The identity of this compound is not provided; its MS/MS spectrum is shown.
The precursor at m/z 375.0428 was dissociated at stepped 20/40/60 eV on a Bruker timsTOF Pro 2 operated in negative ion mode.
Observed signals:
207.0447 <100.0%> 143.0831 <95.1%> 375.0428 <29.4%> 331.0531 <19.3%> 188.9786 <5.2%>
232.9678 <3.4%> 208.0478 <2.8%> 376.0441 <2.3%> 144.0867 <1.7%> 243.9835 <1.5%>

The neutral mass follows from [M-H]- as 375.0428 + 1.0073 = 376.0501 Da.
formula_candidates=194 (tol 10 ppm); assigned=C14H17ClN2O6S; error=+1.3 ppm; rdbe=7
Proposed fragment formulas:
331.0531 C13H16ClN2O4S-, loss of carbon dioxide (CO2)
232.9678 C8H6ClO4S-, loss of C6H10N2O2
207.0447 C6H11N2O4S-, loss of C8H5ClO2
188.9786 C7H6ClO2S-, loss of C7H10N2O4
143.0831 C6H11N2O2-, loss of C8H5ClO4S
Annotated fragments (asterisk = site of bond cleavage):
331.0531 *c1cc(Cl)c(C)c(S(=O)(=O)N2CC(=O)N(CCOC)C2)c1
232.9678 *S(=O)(=O)c1cc(C(=O)O)cc(Cl)c1C
207.0447 *S(=O)(=O)N1CC(=O)N(CCOC)C1
188.9786 *c1cc(Cl)c(C)c(S(*)(=O)=O)c1
Correct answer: C(=O)(O)c1cc(Cl)c(C)c(S(=O)(=O)N2CC(=O)N(CCOC)C2)c1 with formula C14H17ClN2O6S
